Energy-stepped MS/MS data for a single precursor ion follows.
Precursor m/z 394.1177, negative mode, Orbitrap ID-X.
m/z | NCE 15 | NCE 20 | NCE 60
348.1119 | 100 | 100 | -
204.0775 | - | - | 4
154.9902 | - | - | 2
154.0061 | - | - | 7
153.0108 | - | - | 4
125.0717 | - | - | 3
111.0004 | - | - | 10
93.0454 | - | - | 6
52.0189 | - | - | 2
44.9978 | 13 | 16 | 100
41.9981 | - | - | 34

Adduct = [M+HCOO]-
Fragments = 348.1119 C17H19ClN3O3-; 111.0004 C6H4Cl-; 41.9981 CNO-
Formula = C17H20ClN3O3
Smiles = C(=O)(NC1CCOC1c1cnn(CCOC)c1)c1ccc(Cl)cc1
